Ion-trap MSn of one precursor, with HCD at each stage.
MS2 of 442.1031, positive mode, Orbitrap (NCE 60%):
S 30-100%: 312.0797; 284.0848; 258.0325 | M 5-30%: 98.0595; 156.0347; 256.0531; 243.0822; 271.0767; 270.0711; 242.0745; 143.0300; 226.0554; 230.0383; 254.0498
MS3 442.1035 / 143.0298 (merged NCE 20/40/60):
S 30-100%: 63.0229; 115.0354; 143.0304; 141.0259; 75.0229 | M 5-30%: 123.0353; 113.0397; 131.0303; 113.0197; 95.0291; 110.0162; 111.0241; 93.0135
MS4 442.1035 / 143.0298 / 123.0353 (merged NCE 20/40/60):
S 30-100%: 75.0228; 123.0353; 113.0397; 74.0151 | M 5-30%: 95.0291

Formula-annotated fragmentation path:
C22H18F2N3O3S+, minus C15H13N3O2S gives C7H5F2O+
Question: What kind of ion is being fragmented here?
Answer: [M+H]+
Question: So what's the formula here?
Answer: C22H17F2N3O3S
Question: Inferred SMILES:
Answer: Cc1nc2scc(-c3cccc(NC(=O)COc4ccc(F)cc4F)c3)n2c(=O)c1C
